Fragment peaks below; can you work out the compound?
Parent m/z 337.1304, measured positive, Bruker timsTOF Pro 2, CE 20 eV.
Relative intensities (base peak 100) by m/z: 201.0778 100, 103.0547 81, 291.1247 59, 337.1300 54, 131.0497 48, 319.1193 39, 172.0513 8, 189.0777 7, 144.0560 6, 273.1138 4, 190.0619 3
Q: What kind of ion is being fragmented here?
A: [M+H]+
Q: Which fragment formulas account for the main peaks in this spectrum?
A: 319.1193 C18H15N4O2+, 291.1247 C17H15N4O+, 201.0778 C10H9N4O+, 189.0777 C9H9N4O+, 172.0513 C9H6N3O+, 144.0560 C8H6N3+, 131.0497 C9H7O+, 103.0547 C8H7+
Q: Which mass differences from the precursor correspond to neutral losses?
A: H2O (water) to 319.1193; CH2O2 (formic acid (or H2O + CO)) to 291.1247
Q: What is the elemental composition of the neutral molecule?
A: C18H16N4O3
Q: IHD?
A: 13
Q: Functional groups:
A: carboxylic acid, amide, benzene ring, pyridine, pyrazole
Q: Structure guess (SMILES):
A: O=C(NCC(C(=O)O)c1ccccc1)c1cc(-n2cccn2)ccn1
